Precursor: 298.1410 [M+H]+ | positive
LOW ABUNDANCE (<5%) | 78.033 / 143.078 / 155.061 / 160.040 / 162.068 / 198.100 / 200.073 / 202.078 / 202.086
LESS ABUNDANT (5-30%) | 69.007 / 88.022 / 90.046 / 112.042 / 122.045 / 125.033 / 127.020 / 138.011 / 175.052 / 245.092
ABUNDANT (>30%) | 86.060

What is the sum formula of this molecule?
C13H19N3O5
Count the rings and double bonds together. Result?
6
2D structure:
CC(C)c1noc(CCC(=O)N2CCOCC2C(=O)O)n1
Instrument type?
Bruker timsTOF Pro 2
Which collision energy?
60 eV
Collision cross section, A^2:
165.2
